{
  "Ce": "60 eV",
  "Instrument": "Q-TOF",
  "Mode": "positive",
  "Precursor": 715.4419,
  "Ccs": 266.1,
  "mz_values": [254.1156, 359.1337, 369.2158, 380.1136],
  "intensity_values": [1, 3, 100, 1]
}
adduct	[2M+Na]+
neutral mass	346.2256
formula	C20H30N2O3
fragments	369.2158 C20H30N2NaO3+
smiles	COc1cccc(C2(CNC(=O)N3CCC(CCO)C3)CCCC2)c1
